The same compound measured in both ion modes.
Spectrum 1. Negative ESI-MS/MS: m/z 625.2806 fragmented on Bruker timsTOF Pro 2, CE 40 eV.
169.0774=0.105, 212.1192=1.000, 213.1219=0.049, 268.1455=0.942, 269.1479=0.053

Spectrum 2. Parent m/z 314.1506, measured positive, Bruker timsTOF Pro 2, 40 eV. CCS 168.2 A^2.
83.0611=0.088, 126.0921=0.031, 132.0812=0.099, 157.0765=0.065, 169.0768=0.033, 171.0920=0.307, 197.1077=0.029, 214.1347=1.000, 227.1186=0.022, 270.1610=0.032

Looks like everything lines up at 313.1439 from 625.2806 as [2M-H]-, 313.1433 from 314.1506 as [M+H]+ neutral.
Question: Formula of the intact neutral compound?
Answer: C17H19N3O3
Question: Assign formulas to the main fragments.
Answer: from the [2M-H]- precursor, 268.1455 C16H18N3O-, 212.1192 C13H14N3-, 169.0774 C11H9N2-
Question: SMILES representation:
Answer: c1ccc2c(N3CCN(C(=O)C(C)C(=O)O)CC3)cncc2c1
